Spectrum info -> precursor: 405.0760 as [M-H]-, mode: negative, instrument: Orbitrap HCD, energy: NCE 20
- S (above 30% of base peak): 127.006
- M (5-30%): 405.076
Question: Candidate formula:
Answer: C21H15ClN4O3
Question: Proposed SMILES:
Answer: COc1ccc(NC(=O)c2ccc(C#N)cc2)c(C(=O)Nc2ccc(Cl)cn2)c1
